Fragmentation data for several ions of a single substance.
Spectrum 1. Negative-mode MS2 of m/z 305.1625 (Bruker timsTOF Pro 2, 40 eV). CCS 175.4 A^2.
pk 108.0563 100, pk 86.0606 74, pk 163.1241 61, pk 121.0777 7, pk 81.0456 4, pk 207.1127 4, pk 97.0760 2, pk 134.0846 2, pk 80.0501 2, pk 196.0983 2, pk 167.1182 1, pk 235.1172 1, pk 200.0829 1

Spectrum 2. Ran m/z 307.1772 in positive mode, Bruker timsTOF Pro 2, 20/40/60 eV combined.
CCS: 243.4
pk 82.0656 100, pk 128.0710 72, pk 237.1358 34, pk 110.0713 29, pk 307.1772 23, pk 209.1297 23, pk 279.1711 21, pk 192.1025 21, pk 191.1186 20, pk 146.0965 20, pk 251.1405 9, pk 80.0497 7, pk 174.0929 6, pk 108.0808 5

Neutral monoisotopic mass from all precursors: 306.1698 from 305.1625 as [M-H]-, 306.1699 from 307.1772 as [M+H]+.
1. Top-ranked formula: C15H22N4O3
2. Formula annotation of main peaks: from the [M+H]+ precursor, 237.1358 C11H17N4O2+; 128.0710 C6H10NO2+; 110.0713 C5H8N3+; 82.0656 C5H8N+; 80.0497 C5H6N+
3. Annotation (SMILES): CC(C)C(=O)NC1CC(C(=O)O)CC1n1cc(C2CC2)nn1
